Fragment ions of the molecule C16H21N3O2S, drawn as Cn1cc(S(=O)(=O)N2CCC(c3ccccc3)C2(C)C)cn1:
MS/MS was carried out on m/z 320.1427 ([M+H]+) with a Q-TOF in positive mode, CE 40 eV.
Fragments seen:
145.0072:100 117.0704:16 97.0402:6 91.0550:3 174.0341:3 115.0547:2 131.0860:2
Ion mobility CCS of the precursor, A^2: 170.2
